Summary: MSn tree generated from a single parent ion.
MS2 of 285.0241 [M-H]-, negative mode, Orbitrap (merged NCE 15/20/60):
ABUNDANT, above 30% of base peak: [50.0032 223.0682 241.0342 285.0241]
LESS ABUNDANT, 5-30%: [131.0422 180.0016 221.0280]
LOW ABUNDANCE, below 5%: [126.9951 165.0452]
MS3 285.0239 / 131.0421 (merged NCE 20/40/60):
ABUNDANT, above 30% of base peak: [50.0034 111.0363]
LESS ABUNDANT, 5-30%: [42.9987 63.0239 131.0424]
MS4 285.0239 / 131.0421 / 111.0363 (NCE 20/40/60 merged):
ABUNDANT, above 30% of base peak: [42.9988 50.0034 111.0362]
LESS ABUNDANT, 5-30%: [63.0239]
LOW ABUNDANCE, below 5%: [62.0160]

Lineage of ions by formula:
C12H8ClF2N2O2-, minus C7H3ClO2 gives C5H5F2N2-, minus FH gives C5H4FN2-
Molecular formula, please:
C12H9ClF2N2O2
Compound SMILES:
Cc1nn(-c2ccccc2Cl)c(C(F)F)c1C(=O)O
Name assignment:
1-(2-chlorophenyl)-5-(difluoromethyl)-3-methyl-1H-pyrazole-4-carboxylic acid
